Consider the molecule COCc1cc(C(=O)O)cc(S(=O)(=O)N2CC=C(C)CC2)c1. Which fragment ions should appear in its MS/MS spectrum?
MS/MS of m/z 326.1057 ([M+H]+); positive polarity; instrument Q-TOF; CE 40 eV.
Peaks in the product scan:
mass,intensity
77.039,0.06
79.055,0.03
91.055,0.04
107.050,0.03
133.029,1.00
135.045,0.35
165.055,0.35
193.061,0.12
